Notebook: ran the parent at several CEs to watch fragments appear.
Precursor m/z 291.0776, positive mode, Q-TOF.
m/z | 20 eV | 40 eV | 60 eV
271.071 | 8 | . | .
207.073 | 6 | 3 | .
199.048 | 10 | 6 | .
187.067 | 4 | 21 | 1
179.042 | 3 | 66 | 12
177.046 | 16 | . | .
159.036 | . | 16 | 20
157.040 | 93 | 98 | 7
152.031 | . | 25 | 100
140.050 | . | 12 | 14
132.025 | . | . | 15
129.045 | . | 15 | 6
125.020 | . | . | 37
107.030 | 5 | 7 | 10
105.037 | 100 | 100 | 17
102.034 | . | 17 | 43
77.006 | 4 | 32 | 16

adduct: [M+H]+
fragments: 199.048 C9H6F3N2+; 179.042 C9H5F2N2+; 129.045 C8H5N2+; 125.020 C7H3F2+; 105.037 C4H9OS+; 102.034 C7H4N+; 77.006 C2H5OS+
formula: C12H13F3N2OS
smiles: CS(=O)CCCNc1ccc(C(F)(F)F)c(C#N)c1
